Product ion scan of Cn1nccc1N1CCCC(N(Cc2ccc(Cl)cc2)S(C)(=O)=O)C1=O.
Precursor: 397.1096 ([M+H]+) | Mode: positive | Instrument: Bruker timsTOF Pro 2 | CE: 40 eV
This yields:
```text
110.0722,1.00
123.0799,0.28
125.0161,0.75
150.1033,0.27
165.1141,0.23
193.1092,0.91
317.1173,0.17
397.1108,0.36
```
